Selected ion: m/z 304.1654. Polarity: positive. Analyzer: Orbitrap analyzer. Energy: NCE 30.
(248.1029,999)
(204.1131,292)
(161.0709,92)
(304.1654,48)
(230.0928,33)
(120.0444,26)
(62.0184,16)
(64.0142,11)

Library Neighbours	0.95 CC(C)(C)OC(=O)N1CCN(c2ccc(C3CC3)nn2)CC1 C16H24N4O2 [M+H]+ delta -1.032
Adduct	[M+H]+
Formula	C16H21N3O3
Fragments	248.1029 C12H14N3O3+; 230.0928 C12H12N3O2+; 204.1131 C11H14N3O+; 161.0709 C9H9N2O+
Groups	lactam, carbamate, pyridine, piperidine
Smiles	CC(C)(C)OC(=O)N1CCC2(CC1)C(=O)Nc1ncccc12
